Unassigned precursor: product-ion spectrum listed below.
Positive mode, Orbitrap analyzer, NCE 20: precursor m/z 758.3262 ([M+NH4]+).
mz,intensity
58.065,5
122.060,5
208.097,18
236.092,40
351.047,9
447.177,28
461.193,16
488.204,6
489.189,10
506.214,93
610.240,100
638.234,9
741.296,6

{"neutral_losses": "H3N (ammonia from the adduct) to 741.296", "formula": "C37H48N4O8S2", "smiles": "CCCCC1(CCCC)CN(c2ccccc2)c2cc(SC)c(OCC(=O)NC(C(=O)NC(CC)C(=O)O)c3ccc(O)cc3)cc2S(=O)(=O)N1", "name": "Odevixibat"}
